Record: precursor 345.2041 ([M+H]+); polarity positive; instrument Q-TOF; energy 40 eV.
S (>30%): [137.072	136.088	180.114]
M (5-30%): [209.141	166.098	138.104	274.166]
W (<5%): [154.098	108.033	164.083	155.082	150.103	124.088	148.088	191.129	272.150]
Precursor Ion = C17H25N6O2+
Formula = C17H24N6O2
Smiles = CCCc1cc(C(=O)N2CCOC(c3ccnc(N(C)C)n3)C2)[nH]n1
